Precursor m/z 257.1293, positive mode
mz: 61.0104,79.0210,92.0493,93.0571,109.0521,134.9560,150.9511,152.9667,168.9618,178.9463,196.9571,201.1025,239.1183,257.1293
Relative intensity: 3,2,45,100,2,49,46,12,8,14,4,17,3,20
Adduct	[M+H]+
Candidate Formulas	C10H19F3N2S (-0.3 ppm), C9H22Cl2N4 (-0.5 ppm), C6H18FN6O2P (+2.9 ppm), C13H21O3P (-3.2 ppm), C15H16N2O2 (+3.3 ppm); 9 CHNOPSFCl formulas within 5 ppm
Formula	C15H16N2O2
Precursor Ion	C15H17N2O2+
Instrument	Orbitrap ID-X
Collision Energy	NCE 30%
